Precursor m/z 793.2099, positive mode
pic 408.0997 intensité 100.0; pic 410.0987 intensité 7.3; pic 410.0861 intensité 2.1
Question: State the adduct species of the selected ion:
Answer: [2M+Na]+
Question: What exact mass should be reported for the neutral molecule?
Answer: 385.1096
Question: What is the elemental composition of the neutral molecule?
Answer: C19H19N3O4S
Question: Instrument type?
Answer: Bruker timsTOF Pro 2
Question: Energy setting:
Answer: 40 eV
Question: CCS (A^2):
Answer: 268.0
